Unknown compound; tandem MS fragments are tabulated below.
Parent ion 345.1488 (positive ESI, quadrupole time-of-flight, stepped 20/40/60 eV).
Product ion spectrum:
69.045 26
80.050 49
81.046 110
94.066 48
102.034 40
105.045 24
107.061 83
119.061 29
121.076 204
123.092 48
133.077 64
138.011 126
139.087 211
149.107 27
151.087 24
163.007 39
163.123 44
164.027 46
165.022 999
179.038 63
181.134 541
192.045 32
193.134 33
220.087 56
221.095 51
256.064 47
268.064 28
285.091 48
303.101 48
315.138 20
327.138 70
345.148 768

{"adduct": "[M+H]+", "neutral_mass": "344.1404", "precursor_ion": "C18H22ClN4O+", "fragments": "181.134 C10H17N2O+, 165.022 C8H6ClN2+, 139.087 C7H11N2O+, 138.011 C7H5ClN+, 121.076 C7H9N2+", "formula": "C18H21ClN4O", "rdbe": "10", "groups": "alcohol, aniline nitrogen, nitrile, benzene ring, pyrrolidine, pyrazole, aryl chloride", "smiles": "CC(C)n1cc(C2CN(c3c(Cl)cccc3C#N)CC2CO)cn1", "name": "3-chloro-2-[(3S,4R)-3-(hydroxymethyl)-4-[1-(propan-2-yl)-1H-pyrazol-4-yl]pyrrolidin-1-yl]benzonitrile"}
